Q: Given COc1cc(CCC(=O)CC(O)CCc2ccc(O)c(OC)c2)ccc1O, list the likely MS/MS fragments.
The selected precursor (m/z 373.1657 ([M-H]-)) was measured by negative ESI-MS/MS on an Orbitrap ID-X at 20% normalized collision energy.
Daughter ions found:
{"peakList": [[121.0295,0.02,"C7H5O2-"],[165.0555,0.12,"C9H9O3-"],[179.0711,1.00,"C10H11O3-"],[193.0867,0.14,"C11H13O3-"],[373.1640,0.14,"C21H25O6-"]]}
